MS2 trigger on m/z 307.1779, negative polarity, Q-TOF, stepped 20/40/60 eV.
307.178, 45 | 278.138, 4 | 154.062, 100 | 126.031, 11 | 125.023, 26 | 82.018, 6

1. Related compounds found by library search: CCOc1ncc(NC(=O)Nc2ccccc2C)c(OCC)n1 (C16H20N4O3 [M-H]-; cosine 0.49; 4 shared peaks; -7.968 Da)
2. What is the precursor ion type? [M-H]-
3. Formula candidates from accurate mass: C15H24N4O3 (+1.1 ppm), C13H26F2N4S (+1.8 ppm), C13H21FN8 (-7.0 ppm), C15H24F4N2 (-7.7 ppm), C12H28N4O3S (-9.8 ppm); 16 CHNOPSFCl formulas within 10 ppm
4. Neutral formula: C15H24N4O3
5. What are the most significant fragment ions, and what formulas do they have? 278.138 C13H18N4O3-; 154.062 C6H8N3O2-; 126.031 C4H4N3O2-; 82.018 C3H2N2O-
6. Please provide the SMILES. CCOc1cc(C(=O)NCCC(=O)NC2CCCCC2)n[nH]1
